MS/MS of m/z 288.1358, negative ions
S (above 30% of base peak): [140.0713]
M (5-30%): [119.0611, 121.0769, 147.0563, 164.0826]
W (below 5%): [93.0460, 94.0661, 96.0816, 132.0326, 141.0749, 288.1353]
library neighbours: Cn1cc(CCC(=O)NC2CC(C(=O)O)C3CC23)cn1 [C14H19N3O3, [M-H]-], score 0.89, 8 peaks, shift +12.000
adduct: [M-H]-
candidate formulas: C15H19N3O3 (+1.5 ppm), C14H24ClNO3 (-4.8 ppm), C13H18F3N3O (+10.0 ppm); 19 CHNOPSFCl formulas within 10 ppm
formula: C15H19N3O3
rdbe: 8
groups: carboxylic acid; amide; pyrimidine
smiles: Cc1nccc(CCC(=O)NC2CC(C(=O)O)C3CC23)n1
instrument: Bruker timsTOF Pro 2
collision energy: 40 eV
ccs: 245.0
